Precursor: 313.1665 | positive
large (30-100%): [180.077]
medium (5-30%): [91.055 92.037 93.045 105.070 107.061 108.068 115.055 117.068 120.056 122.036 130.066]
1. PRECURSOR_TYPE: [M+H]+
2. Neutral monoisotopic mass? 312.1586
3. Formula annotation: C17H20N4O2
4. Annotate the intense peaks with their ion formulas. 180.077 C8H10N3O2+; 122.036 C5H4N3O+; 120.056 C6H6N3+; 117.068 C9H9+; 115.055 C9H7+; 93.045 C5H5N2+; 92.037 C5H4N2+; 91.055 C7H7+
5. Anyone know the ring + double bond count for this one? 10
6. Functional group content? ester; methoxy; tertiary amine; benzene ring
7. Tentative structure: COC(=O)c1ccc(NCCN2CCc3ccccc3C2)nn1
8. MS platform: Bruker timsTOF Pro 2
9. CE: 60 eV
10. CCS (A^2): 173.1
